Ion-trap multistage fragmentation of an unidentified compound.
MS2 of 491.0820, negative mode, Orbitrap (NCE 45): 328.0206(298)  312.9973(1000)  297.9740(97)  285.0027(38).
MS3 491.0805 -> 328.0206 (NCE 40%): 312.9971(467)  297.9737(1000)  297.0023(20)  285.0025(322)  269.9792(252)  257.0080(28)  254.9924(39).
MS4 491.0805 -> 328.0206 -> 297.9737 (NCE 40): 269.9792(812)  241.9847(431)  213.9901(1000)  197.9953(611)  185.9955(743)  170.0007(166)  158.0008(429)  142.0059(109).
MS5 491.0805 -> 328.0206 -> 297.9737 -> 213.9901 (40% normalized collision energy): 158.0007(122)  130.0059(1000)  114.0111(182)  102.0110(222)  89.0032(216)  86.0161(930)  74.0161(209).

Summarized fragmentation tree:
C22H19O13- -(C6H11O5)-> C16H8O8- -(C2H6)-> C14H2O8-
adduct	[M-H]-
formula	C22H20O13
class	Phenylpropanoids and polyketides > Tannins > Hydrolyzable tannins
np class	Shikimates and Phenylpropanoids > Coumarins
smiles	c1c(O)c(OC)c2oc(=O)c3cc(OC4OC(CO)C(O)C(O)C4O)c(OC)c4oc(=O)c1c2c43
name	3,3'-Di-O-Methylellagic Acid 4'-Glucoside
reported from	Tamarix senegalensis, Tamarix nilotica and 1 more
